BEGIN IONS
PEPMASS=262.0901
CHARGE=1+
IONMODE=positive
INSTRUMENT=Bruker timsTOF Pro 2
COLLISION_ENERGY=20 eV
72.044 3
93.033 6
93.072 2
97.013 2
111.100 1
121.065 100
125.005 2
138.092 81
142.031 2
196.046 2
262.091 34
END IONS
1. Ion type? [M+H-H2O]+
2. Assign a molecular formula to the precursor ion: C14H16NO2S+
3. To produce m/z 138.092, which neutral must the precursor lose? C6H4OS
4. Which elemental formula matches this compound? C14H17NO3S
5. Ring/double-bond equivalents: 7
6. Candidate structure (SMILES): O=C(Cc1ccsc1)NC1C2CCC(C2)C1C(=O)O
